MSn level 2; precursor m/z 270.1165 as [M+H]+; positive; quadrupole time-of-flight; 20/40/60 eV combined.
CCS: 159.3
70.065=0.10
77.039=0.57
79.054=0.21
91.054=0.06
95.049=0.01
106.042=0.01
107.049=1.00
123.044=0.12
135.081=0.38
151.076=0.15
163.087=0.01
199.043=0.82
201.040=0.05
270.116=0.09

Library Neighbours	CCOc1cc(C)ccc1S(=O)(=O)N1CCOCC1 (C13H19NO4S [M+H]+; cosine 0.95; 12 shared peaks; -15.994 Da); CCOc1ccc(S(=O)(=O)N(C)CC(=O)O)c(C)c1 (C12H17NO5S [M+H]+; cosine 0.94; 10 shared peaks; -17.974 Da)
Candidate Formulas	C11H13F2N5O (+1.5 ppm), C13H19NO3S (+2.4 ppm), C11H21F2NS2 (+3.3 ppm), C10H18ClF2N3O (-5.3 ppm); 15 CHNOPSFCl formulas within 10 ppm
Formula	C13H19NO3S
Fragments	199.043 C9H11O3S+, 135.081 C9H11O+, 107.049 C7H7O+, 91.054 C7H7+, 79.054 C6H7+, 77.039 C6H5+, 70.065 C4H8N+
Groups	sulfonamide, benzene ring, pyrrolidine
Smiles	CCOc1cc(C)ccc1S(=O)(=O)N1CCCC1
Name	1-(2-ethoxy-4-methylbenzenesulfonyl)pyrrolidine
